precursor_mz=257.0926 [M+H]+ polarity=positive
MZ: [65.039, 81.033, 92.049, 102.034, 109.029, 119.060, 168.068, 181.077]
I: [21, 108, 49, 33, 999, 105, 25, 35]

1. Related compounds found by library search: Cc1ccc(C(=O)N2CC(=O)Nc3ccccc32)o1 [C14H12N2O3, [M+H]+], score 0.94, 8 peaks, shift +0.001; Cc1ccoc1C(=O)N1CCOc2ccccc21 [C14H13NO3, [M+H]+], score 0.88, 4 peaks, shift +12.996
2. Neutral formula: C14H12N2O3
3. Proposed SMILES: Cc1ccoc1C(=O)N1CC(=O)Nc2ccccc21
4. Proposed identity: 4-(3-methylfuran-2-carbonyl)-1,2,3,4-tetrahydroquinoxalin-2-one
5. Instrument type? Bruker timsTOF Pro 2
6. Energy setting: 60 eV
7. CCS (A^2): 153.9
